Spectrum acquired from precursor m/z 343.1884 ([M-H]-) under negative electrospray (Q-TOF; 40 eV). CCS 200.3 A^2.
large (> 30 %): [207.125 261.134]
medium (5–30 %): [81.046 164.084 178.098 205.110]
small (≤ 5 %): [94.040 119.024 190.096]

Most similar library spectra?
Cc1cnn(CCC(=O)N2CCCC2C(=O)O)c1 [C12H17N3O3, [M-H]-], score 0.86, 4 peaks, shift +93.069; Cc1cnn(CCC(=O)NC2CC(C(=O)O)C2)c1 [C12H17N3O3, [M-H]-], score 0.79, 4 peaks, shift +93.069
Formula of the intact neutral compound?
C17H24N6O2
Peak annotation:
261.134 C13H17N4O2-, 207.125 C10H15N4O-, 178.098 C9H12N3O-
Detected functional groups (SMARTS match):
amide; pyrrolidine; pyrazole; pyrimidine
Structure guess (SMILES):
Cc1cnn(CCC(=O)N2CCC(c3cc(O)nc(N(C)C)n3)C2)c1
So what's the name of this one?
1-{3-[2-(dimethylamino)-6-hydroxypyrimidin-4-yl]pyrrolidin-1-yl}-3-(4-methyl-1H-pyrazol-1-yl)propan-1-one
